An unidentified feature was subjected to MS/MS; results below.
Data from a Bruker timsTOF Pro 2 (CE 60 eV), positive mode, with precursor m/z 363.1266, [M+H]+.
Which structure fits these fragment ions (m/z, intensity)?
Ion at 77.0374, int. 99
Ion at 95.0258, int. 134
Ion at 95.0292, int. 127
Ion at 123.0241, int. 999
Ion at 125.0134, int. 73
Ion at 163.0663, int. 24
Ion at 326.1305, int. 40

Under [M+H]+, neutral M equals 363.1266 - 1.0073 = 362.1193 Da.
Formula: C19H20ClFN2O2, -1.1 ppm, RDBE 10 (one of 108 candidates at 10 ppm).
Reading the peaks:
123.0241 C7H4FO+, loss of C12H17ClN2O
95.0292 C6H4F+, loss of C13H17ClN2O2
77.0374 C6H5+, loss of C13H16ClFN2O2; phenyl
The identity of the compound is CC(C)C(NC(=O)c1ccccc1F)C(=O)NCc1cccc(Cl)c1, formula C19H20ClFN2O2.
